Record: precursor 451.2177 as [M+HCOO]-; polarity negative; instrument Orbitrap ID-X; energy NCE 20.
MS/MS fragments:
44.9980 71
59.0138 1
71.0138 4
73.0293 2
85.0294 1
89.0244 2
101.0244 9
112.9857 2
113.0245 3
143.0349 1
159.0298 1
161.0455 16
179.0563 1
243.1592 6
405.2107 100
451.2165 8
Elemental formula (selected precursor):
C20H35O11-
Base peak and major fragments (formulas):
243.1592 C13H23O4-; 161.0455 C6H9O5-; 101.0244 C4H5O3-; 71.0138 C3H3O2-; 44.9980 CHO2-
Provide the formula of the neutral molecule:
C19H34O9
Rings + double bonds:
3
Groups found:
alcohol, glycoside
Structure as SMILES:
C1(O)(C=CC(C)O)C(C)C(O)C(OC2OC(CO)C(O)C(O)C2O)CC1(C)C
